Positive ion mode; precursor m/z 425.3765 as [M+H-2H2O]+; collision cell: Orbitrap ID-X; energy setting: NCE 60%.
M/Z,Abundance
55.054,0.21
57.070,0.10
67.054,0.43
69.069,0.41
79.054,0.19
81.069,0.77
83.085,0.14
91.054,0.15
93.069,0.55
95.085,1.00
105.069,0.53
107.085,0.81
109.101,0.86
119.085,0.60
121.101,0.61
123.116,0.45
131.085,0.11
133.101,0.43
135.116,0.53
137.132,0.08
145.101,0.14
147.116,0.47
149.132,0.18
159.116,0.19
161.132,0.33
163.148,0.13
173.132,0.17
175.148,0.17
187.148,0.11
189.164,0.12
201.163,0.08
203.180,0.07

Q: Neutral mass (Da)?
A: 460.3916
Q: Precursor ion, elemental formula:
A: C30H49O+
Q: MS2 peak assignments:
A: 121.101 C9H13+, 109.101 C8H13+, 107.085 C8H11+, 95.085 C7H11+, 81.069 C6H9+
Q: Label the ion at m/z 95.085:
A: C7H11+
Q: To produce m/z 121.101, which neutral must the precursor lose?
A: C21H36O
Q: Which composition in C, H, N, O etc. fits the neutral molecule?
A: C30H52O3
Q: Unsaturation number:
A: 5
Q: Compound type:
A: Triterpenoids
Q: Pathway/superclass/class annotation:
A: Terpenoids / Triterpenoids / Dammarane and Protostane triterpenoids
Q: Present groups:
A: alcohol; steroid-type tetracycle; prenyl
Q: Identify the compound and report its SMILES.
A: CC(C)=CCCC(C)(O)C1CCC2(C)C1C(O)CC1C3(C)CCC(O)C(C)(C)C3CCC12C
Q: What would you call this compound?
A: Protopanaxadiol
Q: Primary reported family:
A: Betulaceae
